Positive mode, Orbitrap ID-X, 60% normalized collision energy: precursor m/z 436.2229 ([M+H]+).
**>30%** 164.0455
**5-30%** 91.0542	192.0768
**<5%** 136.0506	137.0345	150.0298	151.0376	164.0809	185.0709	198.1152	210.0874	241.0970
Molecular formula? C25H29N3O4. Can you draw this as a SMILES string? CC(C)OCCCN1CC2=C(C1=O)C(c1ccc(OCc3ccccc3)cc1)NC(=O)N2.
